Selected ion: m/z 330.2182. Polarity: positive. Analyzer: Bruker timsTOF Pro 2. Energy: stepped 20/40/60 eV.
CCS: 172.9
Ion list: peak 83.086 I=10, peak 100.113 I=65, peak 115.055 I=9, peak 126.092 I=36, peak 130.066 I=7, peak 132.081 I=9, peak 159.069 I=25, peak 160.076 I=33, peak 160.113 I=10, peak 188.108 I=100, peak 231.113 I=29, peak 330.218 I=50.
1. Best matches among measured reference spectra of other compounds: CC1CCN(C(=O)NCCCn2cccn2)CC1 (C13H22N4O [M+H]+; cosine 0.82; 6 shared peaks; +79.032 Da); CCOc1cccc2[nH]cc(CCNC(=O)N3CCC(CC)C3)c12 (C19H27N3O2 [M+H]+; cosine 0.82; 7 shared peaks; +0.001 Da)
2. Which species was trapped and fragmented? [M+H]+
3. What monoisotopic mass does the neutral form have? 329.2103
4. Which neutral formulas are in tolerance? C14H30F3N3S (-1.0 ppm), C19H27N3O2 (+1.8 ppm), C18H32ClNO2 (-3.7 ppm), C12H24FN9O (+6.5 ppm), C16H31N3O2S (-8.4 ppm); 20 CHNOPSFCl formulas within 10 ppm
5. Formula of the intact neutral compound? C19H27N3O2
6. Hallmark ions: 130.066 = indolylmethyl (quinolinium)
7. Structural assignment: CCOc1cccc2[nH]cc(CCNC(=O)N3CCCC(C)C3)c12
8. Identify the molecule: N-[2-(4-ethoxy-1H-indol-3-yl)ethyl]-3-methylpiperidine-1-carboxamide
